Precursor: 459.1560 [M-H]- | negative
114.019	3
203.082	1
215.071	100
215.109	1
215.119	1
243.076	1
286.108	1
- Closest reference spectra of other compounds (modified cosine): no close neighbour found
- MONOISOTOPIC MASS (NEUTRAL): 460.1634
- From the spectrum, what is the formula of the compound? C26H24N2O6
- Report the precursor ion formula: C26H23N2O6-
- Top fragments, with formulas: 215.071 C13H11O3-
- For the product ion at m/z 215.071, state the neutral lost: C13H12N2O3
- Structural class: Carboxylic acids and derivatives
- 2D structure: Cc1c(OCC(=O)NC(Cc2c[nH]c3ccccc23)C(=O)O)ccc2c3c(c(=O)oc12)CCC3
- Chemical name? EiM07-17170
- Which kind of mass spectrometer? Orbitrap ID-X
- Energy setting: NCE 30
